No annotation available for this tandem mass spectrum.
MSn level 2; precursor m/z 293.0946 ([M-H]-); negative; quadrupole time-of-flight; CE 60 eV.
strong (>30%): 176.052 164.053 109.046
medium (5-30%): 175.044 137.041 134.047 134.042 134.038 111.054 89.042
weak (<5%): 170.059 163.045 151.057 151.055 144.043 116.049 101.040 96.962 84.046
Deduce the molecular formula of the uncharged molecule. C14H15FN2O4. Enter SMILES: Cc1cc(C(=O)N2CCN(C(=O)C(=O)O)CC2)ccc1F.
